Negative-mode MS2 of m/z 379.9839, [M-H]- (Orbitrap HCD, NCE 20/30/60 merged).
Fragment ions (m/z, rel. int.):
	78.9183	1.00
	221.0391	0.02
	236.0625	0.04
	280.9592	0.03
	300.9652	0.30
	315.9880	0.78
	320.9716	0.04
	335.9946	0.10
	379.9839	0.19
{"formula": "C15H10BrF2N3O2", "groups": "carboxylic acid, aniline nitrogen, benzene ring, imidazole, aryl fluoride, aryl bromide", "smiles": "Cn1cnc2c(F)c(Nc3ccc(Br)cc3F)c(C(=O)O)cc21"}
